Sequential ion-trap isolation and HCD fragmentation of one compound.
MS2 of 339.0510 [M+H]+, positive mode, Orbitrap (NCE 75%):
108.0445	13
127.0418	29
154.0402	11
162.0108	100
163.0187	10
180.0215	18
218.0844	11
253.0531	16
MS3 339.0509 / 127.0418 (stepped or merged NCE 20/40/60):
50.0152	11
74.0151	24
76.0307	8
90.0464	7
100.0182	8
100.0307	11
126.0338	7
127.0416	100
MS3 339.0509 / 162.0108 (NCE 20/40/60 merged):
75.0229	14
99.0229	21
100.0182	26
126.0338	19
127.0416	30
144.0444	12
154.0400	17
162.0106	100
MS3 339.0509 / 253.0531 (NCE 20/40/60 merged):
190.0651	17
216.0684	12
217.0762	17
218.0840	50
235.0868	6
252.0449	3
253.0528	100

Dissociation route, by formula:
C16H11ClF3N2O+, minus C7H6ClF3NO gives C9H5N+
C16H11ClF3N2O+, minus C7H6F3NO gives C9H5ClN+
C16H11ClF3N2O+, minus CHF3O gives C15H10ClN2+
Neutral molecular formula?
C16H10ClF3N2O
Chemotaxonomic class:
Organoheterocyclic compounds > Quinolines and derivatives > Aminoquinolines and derivatives
Structure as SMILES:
FC(F)(F)Oc1ccc(Nc2ccc3cccc(Cl)c3n2)cc1
